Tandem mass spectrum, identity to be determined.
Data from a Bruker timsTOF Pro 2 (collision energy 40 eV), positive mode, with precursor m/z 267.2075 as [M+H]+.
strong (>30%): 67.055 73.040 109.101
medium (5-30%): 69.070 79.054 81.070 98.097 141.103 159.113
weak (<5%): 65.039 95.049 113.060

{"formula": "C15H26N2O2", "smiles": "CC(C)(O)C1CN(C(=O)NC2CCCC3(CC3)C2)C1"}
